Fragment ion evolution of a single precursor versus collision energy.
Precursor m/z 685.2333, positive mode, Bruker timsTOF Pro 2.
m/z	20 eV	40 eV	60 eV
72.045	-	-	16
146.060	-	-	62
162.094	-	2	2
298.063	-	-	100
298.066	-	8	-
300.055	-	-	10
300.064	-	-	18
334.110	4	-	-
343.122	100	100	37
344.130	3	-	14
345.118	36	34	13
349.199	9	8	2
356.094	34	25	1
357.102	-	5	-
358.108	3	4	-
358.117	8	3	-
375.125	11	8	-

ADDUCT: [2M+H]+
FORMULA: C19H19ClN2O2
SMILES: CN(C)C(=O)c1ccc2c(c1)CCN2C(=O)Cc1ccc(Cl)cc1
